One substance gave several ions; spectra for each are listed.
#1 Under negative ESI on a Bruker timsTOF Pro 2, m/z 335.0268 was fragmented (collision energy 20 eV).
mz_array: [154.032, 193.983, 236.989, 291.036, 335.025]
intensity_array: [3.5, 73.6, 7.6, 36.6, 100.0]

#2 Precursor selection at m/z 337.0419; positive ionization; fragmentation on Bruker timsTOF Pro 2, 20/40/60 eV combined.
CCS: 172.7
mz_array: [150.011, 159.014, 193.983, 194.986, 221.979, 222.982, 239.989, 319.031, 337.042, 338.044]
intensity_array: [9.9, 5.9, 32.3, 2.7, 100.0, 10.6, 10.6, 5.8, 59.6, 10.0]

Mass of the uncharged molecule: 336.0341 from 335.0268 as [M-H]-; 336.0346 from 337.0419 as [M+H]+.
formula	C15H13ClN2O3S
fragments	from the [M-H]- precursor, 291.036 C14H12ClN2OS-, 236.989 C10H6ClN2OS-, 193.983 C9H5ClNS-
smiles	O=C(O)C1CCN(C(=O)c2csc(-c3ccccc3Cl)n2)C1
